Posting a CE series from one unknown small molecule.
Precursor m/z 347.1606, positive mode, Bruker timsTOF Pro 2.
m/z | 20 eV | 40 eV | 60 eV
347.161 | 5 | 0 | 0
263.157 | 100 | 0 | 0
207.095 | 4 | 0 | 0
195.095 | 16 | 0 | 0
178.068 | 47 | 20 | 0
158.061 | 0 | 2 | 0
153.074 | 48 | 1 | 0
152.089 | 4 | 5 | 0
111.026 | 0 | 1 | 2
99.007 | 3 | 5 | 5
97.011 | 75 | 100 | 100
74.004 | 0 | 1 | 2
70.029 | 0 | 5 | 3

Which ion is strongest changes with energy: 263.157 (C15H23N2S+) at the low end, 97.011 (C5H5S+) at the high end.
1. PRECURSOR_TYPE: [M+H]+
2. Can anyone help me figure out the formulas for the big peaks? 263.157 C15H23N2S+; 195.095 C10H15N2S+; 178.068 C10H12NS+; 153.074 C9H13S+; 97.011 C5H5S+
3. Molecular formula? C16H24F2N2O2S
4. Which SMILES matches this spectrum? CC(C)CC(NC(=O)N1CCOC(C)(C(F)F)C1)c1cccs1
